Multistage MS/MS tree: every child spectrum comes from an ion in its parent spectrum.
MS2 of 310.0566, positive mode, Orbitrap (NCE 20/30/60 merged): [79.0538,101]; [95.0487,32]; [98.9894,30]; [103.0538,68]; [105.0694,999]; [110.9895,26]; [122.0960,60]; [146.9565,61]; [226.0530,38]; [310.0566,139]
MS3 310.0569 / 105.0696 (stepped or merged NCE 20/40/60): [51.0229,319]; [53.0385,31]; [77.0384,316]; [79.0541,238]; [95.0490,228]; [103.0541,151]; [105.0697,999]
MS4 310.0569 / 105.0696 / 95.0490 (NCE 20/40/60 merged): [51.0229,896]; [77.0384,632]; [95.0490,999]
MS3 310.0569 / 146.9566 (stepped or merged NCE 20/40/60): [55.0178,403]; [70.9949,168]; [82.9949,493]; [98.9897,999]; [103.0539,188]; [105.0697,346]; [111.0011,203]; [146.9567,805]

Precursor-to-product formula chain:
C14H16NO3S2+, minus C6H7NO3S2 gives C8H9+
C14H16NO3S2+, minus C10H13NO gives C4H3O2S2+
Precursor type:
[M+H]+
What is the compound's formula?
C14H15NO3S2
Which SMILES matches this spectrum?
O=C(CS(=O)(=O)c1cccs1)NCCc1ccccc1
